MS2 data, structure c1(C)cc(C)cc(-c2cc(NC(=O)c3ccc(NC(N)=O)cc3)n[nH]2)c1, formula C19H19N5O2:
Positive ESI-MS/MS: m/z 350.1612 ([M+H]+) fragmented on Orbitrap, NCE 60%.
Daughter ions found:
Major, 30-100%: m/z 120.044 146.024
Moderate, 5-30%: m/z 65.039 92.050 94.065 128.062 143.086 163.050 188.119 315.125
Minor, 0-5%: m/z 90.034 105.070 110.060 121.028 131.073 144.081 146.097 214.098 289.145
